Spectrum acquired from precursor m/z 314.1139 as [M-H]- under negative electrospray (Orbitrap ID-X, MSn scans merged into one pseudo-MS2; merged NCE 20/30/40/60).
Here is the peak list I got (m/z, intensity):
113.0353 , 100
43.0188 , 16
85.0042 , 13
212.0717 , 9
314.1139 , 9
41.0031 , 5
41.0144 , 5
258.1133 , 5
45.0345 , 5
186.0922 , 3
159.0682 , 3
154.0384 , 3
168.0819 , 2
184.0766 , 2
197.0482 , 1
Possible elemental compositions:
C16H17N3O4 (-2.3 ppm), C8H19ClFN7O3 (-3.2 ppm), C9H22FN5O2S2 (+4.1 ppm); 20 CHNOPSFCl formulas within 5 ppm
Formula:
C16H17N3O4
In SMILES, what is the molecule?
CCOC(=O)C1=NNC2C(=O)N(c3cc(C)ccc3C)C(=O)C12
Library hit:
ethyl 5-(2,5-dimethylphenyl)-4,6-dioxo-1,3a,4,5,6,6a-hexahydropyrrolo[3,4-c]pyrazole-3-carboxylate
